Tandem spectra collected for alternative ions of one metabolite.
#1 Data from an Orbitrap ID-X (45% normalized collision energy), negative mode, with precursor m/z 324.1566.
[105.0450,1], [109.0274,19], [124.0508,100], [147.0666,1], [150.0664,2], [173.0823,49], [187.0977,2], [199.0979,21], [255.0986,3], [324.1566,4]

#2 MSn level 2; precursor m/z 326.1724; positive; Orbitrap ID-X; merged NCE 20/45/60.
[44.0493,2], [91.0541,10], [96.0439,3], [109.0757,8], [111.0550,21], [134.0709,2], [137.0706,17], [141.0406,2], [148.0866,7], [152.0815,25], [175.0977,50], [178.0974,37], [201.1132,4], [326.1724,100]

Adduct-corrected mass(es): 325.1639 from 324.1566 as [M-H]-, 325.1651 from 326.1724 as [M+H]+.
MolecularFormula: C16H19N7O. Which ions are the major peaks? from the [M+H]+ precursor, 178.0974 C9H12N3O+, 175.0977 C9H11N4+, 152.0815 C7H10N3O+, 137.0706 C7H9N2O+, 111.0550 C5H7N2O+. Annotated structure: COc1cc(N2CCN(c3ncnc4cc(C)[nH]c34)CC2)ncn1.
